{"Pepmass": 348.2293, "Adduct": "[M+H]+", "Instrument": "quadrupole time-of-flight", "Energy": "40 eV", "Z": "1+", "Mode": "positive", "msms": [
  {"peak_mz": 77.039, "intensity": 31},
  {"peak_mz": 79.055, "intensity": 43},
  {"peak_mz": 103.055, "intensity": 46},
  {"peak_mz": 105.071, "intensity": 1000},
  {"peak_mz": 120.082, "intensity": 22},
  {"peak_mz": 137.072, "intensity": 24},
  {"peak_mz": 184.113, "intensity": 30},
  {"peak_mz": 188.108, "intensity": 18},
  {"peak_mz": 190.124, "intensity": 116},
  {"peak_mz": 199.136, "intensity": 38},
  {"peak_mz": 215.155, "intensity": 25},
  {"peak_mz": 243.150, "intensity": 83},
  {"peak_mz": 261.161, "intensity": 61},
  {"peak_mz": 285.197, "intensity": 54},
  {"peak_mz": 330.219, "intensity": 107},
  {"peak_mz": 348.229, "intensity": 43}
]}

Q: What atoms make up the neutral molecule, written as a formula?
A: C19H29N3O3
Q: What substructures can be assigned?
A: amide, alcohol, tertiary amine, benzene ring, piperidine, morpholine
Q: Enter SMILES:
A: NC(=O)CC1(O)CCCN(Cc2cccc(CN3CCOCC3)c2)C1
